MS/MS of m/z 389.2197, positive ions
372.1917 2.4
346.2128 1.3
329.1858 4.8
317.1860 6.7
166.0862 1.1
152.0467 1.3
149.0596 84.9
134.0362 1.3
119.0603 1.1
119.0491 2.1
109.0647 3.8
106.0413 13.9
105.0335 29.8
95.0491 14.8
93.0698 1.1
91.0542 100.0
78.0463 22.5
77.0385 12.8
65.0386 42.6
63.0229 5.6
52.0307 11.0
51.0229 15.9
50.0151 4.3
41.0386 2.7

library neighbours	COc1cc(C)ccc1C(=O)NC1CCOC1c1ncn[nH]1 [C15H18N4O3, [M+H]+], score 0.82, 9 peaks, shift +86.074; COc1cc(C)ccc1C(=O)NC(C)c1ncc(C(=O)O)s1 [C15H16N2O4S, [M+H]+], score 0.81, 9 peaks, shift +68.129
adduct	[M+H]+
candidate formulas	C16H35F2N2O2PS (-0.2 ppm), C20H28N4O4 (+3.5 ppm), C16H33FO9 (+4.0 ppm); 33 CHNOPSFCl formulas within 5 ppm
formula	C20H28N4O4
smiles	COc1cc(C)ccc1C(=O)N1CCC2(NC(=O)CCNC(N)=O)CCCC12
name	3-(carbamoylamino)-N-[1-(2-methoxy-4-methylbenzoyl)-octahydrocyclopenta[b]pyrrol-3a-yl]propanamide
instrument	Orbitrap ID-X, MSn scans merged into one pseudo-MS2
collision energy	stepped or merged NCE 20/30/40/60
